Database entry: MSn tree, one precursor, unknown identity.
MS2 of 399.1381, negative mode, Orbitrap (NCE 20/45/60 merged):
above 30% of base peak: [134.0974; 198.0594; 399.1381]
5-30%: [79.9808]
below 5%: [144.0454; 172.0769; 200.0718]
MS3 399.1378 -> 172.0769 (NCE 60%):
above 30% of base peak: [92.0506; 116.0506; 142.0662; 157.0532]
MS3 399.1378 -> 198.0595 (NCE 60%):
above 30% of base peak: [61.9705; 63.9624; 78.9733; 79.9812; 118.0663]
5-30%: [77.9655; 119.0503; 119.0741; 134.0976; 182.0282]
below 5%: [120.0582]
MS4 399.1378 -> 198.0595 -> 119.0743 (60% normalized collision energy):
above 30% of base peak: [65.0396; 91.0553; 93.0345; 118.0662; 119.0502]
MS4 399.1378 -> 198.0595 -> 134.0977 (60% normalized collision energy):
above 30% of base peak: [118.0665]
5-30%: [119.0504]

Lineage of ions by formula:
C21H23N2O4S- -(C10H13NO3S)-> C11H10NO-
C21H23N2O4S- -(C12H11NO2)-> C9H12NO2S- -(CH3O2S)-> C8H9N-
C21H23N2O4S- -(C12H11NO2)-> C9H12NO2S- -(O2S)-> C9H12N-
What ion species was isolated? [M-H]-. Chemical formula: C21H24N2O4S. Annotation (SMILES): CC(C)c1cccc(S(=O)(=O)NC(=O)CCC2Cc3ccccc3NC2=O)c1.
